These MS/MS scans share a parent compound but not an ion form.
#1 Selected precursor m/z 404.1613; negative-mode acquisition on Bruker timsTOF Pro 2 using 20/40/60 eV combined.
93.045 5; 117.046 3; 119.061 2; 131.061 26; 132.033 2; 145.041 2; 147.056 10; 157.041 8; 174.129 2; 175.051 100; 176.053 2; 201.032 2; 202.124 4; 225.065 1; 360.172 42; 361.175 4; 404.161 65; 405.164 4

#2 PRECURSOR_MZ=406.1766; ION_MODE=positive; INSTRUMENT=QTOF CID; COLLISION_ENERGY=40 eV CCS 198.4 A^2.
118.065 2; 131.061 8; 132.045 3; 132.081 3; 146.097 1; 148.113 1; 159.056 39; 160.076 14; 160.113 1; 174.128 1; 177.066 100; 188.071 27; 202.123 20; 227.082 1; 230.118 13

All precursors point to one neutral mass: 405.1686 from 404.1613 as [M-H]-, 405.1693 from 406.1766 as [M+H]+.
Formula	C23H23N3O4
Fragments	from the [M-H]- precursor, 360.172 C22H22N3O2-, 175.051 C9H7N2O2-, 157.041 C9H5N2O-, 147.056 C8H7N2O-, 131.061 C8H7N2-
Name	{4-oxo-4H-pyrido[1,2-a]pyrimidin-2-yl}methyl 2-oxo-1-[4-(propan-2-yl)phenyl]pyrrolidine-3-carboxylate
Smiles	O=c1cc(COC(=O)C2CCN(c3ccc(C(C)C)cc3)C2=O)nc2ccccn12
